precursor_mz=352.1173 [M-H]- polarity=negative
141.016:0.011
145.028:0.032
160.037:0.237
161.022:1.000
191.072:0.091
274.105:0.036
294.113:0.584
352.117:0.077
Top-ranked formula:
C18H18F3NO3
Assign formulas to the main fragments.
294.113 C18H16NO3-, 191.072 C11H11O3-, 161.022 C7H4F3O-
Seeing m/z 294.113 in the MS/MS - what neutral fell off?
F3H
Inferred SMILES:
COCc1cccc(CNC(=O)COc2ccc(C(F)(F)F)cc2)c1
Which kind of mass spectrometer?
Bruker timsTOF Pro 2
Energy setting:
stepped 20/40/60 eV
Collision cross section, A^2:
182.1
